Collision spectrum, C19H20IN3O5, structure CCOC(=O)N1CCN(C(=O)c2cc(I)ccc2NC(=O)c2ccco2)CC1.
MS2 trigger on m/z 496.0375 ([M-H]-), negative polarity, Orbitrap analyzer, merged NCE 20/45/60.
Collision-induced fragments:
S [> 30 %] at m/z 126.904 [I-].
M [5–30 %] at m/z 111.055 [C5H7N2O-],496.035 [C19H19IN3O5-],41.998 [CNO-],67.018 [C4H3O-],68.050 [C4H6N-].
W [≤ 5 %] at m/z 111.008.
